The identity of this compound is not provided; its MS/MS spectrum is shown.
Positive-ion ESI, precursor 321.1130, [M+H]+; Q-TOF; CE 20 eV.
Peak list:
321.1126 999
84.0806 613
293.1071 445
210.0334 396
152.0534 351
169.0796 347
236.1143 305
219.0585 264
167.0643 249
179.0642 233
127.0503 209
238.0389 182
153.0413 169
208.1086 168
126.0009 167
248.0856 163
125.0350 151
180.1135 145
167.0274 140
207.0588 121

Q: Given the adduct [M+H]+, what is the neutral mass? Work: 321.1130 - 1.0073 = 320.1057 Da.
Even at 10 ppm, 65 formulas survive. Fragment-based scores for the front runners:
C13H16N6O2S +0.6 ppm, 100%
C10H17FN6O3S -3.0 ppm, 96%
C8H17ClN10S +3.2 ppm, 73%
C11H21N4O3PS -4.6 ppm, 84%
The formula C13H16N6O2S best accounts for the observed fragments, at +0.6 ppm and RDBE 9.
Working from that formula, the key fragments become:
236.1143 C10H14N5O2+, loss of C3H3NS
179.0642 C9H11N2S+, loss of C4H6N4O2
169.0796 C8H13N2S+, loss of C5H4N4O2
167.0643 C8H11N2S+, loss of C5H6N4O2
167.0274 C7H7N2OS+, loss of C6H10N4O
153.0413 C5H5N4O2+, loss of C8H12N2S
152.0534 C8H10NS+, loss of C5H7N5O2
84.0806 C5H10N+, loss of C8H7N5O2S; tetrahydropyridinium (piperidine type)
Hit: 2-{4-[2-(1,3-thiazol-2-yl)piperidine-1-carbonyl]-1H-1,2,3-triazol-1-yl}acetamide, C13H16N6O2S, NC(=O)Cn1cc(C(=O)N2CCCCC2c2nccs2)nn1
